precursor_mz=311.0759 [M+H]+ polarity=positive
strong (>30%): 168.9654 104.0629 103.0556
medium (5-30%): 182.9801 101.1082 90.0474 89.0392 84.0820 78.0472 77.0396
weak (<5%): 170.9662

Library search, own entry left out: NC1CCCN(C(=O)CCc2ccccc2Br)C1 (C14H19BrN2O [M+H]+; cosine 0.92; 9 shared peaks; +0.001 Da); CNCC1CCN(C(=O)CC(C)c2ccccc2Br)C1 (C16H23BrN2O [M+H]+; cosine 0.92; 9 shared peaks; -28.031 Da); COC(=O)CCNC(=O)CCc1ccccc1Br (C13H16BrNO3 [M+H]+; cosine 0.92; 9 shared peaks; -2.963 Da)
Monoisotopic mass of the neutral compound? 310.0681
Candidate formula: C14H19BrN2O
Any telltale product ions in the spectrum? 77.0396 = phenyl
What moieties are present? amide; primary amine; benzene ring; pyrrolidine; aryl bromide
Identify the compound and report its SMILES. NCC1CCN(C(=O)CCc2ccccc2Br)C1
Instrument: Bruker timsTOF Pro 2
Collision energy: 60 eV
Collision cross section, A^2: 157.1
